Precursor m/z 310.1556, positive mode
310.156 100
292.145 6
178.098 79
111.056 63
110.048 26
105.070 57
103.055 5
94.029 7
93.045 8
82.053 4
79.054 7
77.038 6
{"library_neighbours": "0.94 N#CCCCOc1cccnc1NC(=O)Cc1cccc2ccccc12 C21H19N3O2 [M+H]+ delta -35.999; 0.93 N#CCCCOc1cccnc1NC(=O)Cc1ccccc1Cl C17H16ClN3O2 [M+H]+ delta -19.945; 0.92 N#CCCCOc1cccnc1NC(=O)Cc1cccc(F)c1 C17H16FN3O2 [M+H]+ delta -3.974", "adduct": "[M+H]+", "candidate_formulas": "C9H21FN7O2P (+1.6 ppm), C18H19N3O2 (+1.9 ppm), C10H23N5O4S (+4.0 ppm); 27 CHNOPSFCl formulas within 10 ppm", "formula": "C18H19N3O2", "diagnostic_ions": "77.038 = phenyl", "smiles": "Cc1ccc(CC(=O)Nc2ncccc2OCCCC#N)cc1", "instrument": "Bruker timsTOF Pro 2", "collision_energy": "stepped 20/40/60 eV", "ccs": "172.7"}
